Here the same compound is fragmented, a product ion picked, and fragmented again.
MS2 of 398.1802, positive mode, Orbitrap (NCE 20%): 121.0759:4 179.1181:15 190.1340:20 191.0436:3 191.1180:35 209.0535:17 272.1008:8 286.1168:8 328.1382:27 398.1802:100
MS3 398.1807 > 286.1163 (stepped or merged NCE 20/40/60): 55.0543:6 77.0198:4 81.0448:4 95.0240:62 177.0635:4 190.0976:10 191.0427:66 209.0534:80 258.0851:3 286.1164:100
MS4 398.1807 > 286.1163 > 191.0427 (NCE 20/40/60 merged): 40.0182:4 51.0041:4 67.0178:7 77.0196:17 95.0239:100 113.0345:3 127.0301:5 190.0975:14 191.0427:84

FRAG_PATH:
C18H23F3N5O2+ -(C5H8N2O)-> C13H15F3N3O+ -(C6H9N)-> C7H6F3N2O+
Adduct	[M+H]+
Formula	C18H22F3N5O2
Smiles	CC(C)c1nnc(C23CCC2CCN3C(=O)c2ccn(CCC(F)(F)F)n2)o1
